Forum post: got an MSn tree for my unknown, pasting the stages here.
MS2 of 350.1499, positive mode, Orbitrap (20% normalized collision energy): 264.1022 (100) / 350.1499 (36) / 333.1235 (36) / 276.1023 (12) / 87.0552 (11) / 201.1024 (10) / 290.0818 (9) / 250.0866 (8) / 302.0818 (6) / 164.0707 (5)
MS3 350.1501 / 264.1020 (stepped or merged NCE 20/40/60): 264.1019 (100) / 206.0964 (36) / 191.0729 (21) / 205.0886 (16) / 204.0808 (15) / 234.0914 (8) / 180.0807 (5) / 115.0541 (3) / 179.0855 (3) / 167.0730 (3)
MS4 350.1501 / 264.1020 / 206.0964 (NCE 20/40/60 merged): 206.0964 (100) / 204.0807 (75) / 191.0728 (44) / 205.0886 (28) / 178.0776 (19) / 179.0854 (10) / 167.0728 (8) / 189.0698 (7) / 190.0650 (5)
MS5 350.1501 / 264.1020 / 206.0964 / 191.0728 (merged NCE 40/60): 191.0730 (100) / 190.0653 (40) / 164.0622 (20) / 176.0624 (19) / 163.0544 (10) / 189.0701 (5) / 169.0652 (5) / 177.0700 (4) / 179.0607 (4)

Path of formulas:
C20H20N3O3+, minus C3H6N2O gives C17H14NO2+, minus C2H2O2 gives C15H12N+, minus CH3 gives C14H9N+
adduct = [M+H]+
formula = C20H19N3O3
smiles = CNC(=O)C1Cc2c([nH]c3ccccc23)C(c2ccc3c(c2)OCO3)N1
